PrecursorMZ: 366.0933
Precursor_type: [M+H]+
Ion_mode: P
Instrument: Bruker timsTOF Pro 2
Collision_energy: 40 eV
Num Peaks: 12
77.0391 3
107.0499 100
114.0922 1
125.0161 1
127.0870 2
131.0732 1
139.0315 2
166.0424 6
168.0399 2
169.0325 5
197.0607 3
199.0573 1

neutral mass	365.0852
precursor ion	C18H21ClNO3S+
fragments	169.0325 C8H9O2S+; 166.0424 C9H9ClN+; 107.0499 C7H7O+
diagnostic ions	77.0391 = phenyl
formula	C18H20ClNO3S
rdbe	9
groups	tertiary amine; benzene ring; morpholine; aryl chloride
smiles	CS(=O)(=O)c1ccc(CN2CCOC(c3ccc(Cl)cc3)C2)cc1
